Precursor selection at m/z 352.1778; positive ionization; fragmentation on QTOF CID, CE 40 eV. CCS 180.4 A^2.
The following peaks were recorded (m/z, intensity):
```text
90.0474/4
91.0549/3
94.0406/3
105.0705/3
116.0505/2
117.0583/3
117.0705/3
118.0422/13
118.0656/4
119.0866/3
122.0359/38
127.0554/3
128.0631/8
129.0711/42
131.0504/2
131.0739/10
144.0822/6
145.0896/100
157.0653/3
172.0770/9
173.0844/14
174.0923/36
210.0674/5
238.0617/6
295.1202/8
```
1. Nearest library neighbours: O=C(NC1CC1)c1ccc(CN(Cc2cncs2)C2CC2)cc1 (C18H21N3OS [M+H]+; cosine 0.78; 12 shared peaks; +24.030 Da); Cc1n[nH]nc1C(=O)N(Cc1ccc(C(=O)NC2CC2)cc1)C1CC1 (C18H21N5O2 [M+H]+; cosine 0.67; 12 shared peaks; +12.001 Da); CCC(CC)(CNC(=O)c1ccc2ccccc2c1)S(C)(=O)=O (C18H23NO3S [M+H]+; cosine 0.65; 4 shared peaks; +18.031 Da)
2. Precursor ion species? [M+H]+
3. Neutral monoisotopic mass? 351.1695
4. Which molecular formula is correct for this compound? C19H21N5O2
5. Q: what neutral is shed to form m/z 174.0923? C8H10N4O
6. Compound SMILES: Nc1ncncc1C(=O)N(Cc1ccc(C(=O)NC2CC2)cc1)C1CC1
